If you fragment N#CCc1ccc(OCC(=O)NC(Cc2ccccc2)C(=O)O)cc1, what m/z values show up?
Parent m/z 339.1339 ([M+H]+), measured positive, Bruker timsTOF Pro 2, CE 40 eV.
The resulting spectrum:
**intense (30-100%)** 146.0607,116.0499,132.0813,91.0544,118.0651,120.0812,105.0703
**moderate (5-30%)** 144.0561,130.0651,103.0539,209.0961,89.0385,115.0542
**faint (0-5%)** 106.0412,79.0541,119.0490,105.0336
Collision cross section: 179.4
